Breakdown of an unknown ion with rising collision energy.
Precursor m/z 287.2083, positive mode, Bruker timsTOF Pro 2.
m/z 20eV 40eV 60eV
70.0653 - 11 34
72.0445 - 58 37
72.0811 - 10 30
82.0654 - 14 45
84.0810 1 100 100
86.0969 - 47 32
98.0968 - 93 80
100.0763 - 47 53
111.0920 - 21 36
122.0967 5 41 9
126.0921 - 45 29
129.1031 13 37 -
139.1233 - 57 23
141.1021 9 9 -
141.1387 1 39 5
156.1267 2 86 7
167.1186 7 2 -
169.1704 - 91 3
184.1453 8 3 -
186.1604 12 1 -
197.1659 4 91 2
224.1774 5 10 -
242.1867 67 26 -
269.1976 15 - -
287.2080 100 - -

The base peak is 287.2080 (C13H27N4O3+) when the collision energy is low and 84.0810 (C5H10N+) when it is high.
ADDUCT	[M+H]+
FORMULA	C13H26N4O3
SMILES	CCC(C(N)=O)N1CCN(C(CC)C(N)=O)CC(O)C1
